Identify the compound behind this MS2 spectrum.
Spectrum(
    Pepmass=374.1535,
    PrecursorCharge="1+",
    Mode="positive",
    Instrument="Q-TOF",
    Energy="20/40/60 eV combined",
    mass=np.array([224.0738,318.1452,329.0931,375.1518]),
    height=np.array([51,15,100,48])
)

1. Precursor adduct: [M+H]+
2. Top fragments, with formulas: 329.0931 C17H17N2O3S+, 224.0738 C11H14NO2S+
3. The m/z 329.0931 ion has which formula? C17H17N2O3S+
4. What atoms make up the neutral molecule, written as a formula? C19H23N3O3S
5. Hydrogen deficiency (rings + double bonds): 10
6. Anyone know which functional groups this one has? amide, aniline nitrogen, benzene ring, pyridine
7. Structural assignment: CN(C)C(=O)c1ccc(N2CCc3ccc(S(C)(=O)=O)cc3CC2)nc1
